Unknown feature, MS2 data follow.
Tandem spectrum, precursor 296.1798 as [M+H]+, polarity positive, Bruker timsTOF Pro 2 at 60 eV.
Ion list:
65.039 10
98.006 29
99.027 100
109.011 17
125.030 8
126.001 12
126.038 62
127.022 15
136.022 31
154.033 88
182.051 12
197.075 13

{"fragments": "154.033 C7H8NOS+; 136.022 C7H6NS+; 126.038 C6H8NS+", "formula": "C15H25N3OS", "smiles": "s1cnc(C(C)C)c1C(=O)NCCN1CCCC(C)C1"}
